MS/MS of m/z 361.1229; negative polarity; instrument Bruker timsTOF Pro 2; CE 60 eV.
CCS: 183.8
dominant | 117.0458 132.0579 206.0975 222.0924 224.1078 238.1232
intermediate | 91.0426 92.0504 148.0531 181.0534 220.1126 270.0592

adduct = [M-H]-
neutral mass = 362.1300
formula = C18H22N2O4S
fragments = 117.0458 C7H5N2-, 92.0504 C6H6N-, 91.0426 C6H5N-
smiles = COc1ccc(C(C)(C)C)cc1S(=O)(=O)Nc1ccccc1C(N)=O
